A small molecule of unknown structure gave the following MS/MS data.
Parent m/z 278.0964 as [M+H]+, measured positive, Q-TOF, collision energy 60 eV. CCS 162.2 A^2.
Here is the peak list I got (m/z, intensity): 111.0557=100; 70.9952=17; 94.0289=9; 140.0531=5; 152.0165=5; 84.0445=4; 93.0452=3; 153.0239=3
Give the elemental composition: C13H15N3O2S
Candidate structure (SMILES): c1sc(C(C)C)nc1CC(=O)Nc1cnccc1O
